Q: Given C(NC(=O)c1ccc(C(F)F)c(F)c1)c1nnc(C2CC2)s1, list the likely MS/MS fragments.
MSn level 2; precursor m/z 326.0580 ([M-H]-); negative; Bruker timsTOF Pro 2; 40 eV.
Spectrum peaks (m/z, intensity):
m/e: 112.9813 113.9891 125.0200 145.0275 152.0303 160.0203 170.0223 175.9974 176.0075 179.0179 180.0262 188.0319 196.0038 200.0322 204.9943 206.0307 226.0355 232.0051 233.0020 259.0183
I(rel): 1.00 0.21 0.19 0.34 0.09 0.27 0.14 0.66 0.10 0.11 0.54 0.53 0.68 0.23 0.48 0.36 0.61 0.54 0.08 0.18
CCS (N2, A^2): 186.8
